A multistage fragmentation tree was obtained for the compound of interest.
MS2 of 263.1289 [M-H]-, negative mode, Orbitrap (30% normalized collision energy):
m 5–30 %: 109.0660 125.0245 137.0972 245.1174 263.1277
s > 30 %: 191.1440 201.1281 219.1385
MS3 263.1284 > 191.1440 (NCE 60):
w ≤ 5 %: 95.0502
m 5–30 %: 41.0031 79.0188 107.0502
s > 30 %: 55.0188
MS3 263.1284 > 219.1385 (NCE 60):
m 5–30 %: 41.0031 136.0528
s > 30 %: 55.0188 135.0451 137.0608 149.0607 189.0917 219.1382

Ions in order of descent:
C15H19O4- -(C2O3)-> C13H19O-
C15H19O4- -(CO2)-> C14H19O2-
FORMULA: C15H20O4
CLASS: Terpene lactones
NP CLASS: Terpenoids; Sesquiterpenoids
NAME: (9E)-11a-hydroxy-3,6,10-trimethyl-6,7,8,11-tetrahydro-4H-cyclodeca[b]furan-2,5-dione
SMILES: CC1=CCCC(C)C(=O)CC2=C(C)C(=O)OC2(O)C1
